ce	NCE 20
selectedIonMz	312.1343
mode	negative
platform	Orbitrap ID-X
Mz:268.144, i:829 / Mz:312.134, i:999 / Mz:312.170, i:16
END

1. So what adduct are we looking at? [M-H]-
2. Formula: C17H19N3O3
3. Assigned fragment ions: 268.144 C16H18N3O-
4. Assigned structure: COc1ccc(-c2cc(N3CCCC(C(=O)O)C3)ncn2)cc1
